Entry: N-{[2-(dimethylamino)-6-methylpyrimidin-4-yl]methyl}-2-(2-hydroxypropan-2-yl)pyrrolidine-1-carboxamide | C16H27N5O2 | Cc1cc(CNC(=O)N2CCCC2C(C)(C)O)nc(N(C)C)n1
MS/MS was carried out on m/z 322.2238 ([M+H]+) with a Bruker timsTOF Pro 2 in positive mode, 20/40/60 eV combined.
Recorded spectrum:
97.0882 ... 2 [C6H11N+]; 107.0612 ... 2 [C6H7N2+]; 109.0766 ... 2 [C6H9N2+]; 112.1127 ... 9 [C7H14N+];
130.1231 ... 9 [C7H16NO+]; 138.0925 ... 3 [C8H12NO+]; 150.1032 ... 26 [C8H12N3+]; 193.1090 ... 100 [C9H13N4O+];
304.2135 ... 5 [C16H26N5O+]; 322.2242 ... 19 [C16H28N5O2+]
